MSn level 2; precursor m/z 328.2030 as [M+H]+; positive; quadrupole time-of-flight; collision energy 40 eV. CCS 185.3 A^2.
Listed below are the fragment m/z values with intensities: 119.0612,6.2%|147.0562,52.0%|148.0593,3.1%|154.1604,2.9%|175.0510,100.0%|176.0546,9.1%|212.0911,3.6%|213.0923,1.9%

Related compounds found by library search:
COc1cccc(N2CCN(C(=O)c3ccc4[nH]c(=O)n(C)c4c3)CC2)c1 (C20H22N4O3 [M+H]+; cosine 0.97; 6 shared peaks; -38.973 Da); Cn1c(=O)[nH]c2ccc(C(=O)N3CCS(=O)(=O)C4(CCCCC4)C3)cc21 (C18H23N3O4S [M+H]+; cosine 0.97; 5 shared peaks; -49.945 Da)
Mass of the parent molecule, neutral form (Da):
327.1947
Based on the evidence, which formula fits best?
C19H25N3O2
Q: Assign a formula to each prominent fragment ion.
175.0510 C9H7N2O2+; 147.0562 C8H7N2O+; 119.0612 C7H7N2+
Canonical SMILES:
Cn1c(=O)[nH]c2ccc(C(=O)N(CC3CCCCC3)C3CC3)cc21
What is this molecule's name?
N-(cyclohexylmethyl)-N-cyclopropyl-3-methyl-2-oxo-2,3-dihydro-1H-1,3-benzodiazole-5-carboxamide
